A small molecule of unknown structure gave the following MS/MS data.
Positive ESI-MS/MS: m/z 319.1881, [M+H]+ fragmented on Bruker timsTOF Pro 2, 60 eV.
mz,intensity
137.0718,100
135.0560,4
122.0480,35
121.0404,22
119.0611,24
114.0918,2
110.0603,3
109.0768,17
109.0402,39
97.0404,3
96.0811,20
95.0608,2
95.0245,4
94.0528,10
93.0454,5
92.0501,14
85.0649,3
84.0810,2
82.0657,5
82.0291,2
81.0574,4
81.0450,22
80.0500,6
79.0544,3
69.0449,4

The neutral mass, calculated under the [M+H]+ assumption, is 319.1881 - 1.0073 = 318.1808 Da.
With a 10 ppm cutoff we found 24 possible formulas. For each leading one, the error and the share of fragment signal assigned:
C15H22N6O2 +1.3 ppm, 100%
C12H23FN6O3 -2.3 ppm, 100%
C10H23ClN10 +3.9 ppm, 92%
C15H27FN2O2S +9.7 ppm, 100%
Tie-break: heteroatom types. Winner C15H22N6O2 (+1.3 ppm, RDBE 8); runner-up C12H23FN6O3 needs more element kinds.
Subformula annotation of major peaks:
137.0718 C7H9N2O+, loss of C8H14N4O
121.0404 C6H5N2O+, loss of C9H18N4O
119.0611 C7H7N2+, loss of C8H16N4O2
109.0768 C6H9N2+, loss of C9H14N4O2
109.0402 C5H5N2O+, loss of C10H18N4O
96.0811 C6H10N+, loss of C9H13N5O2
94.0528 C5H6N2+, loss of C10H17N4O2
92.0501 C6H6N+, loss of C9H17N5O2
80.0500 C5H6N+, loss of C10H17N5O2
What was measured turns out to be CC(C)c1[nH]ncc1C(=O)N1CCCC(O)(Cn2ccnn2)C1, i.e. C15H22N6O2.
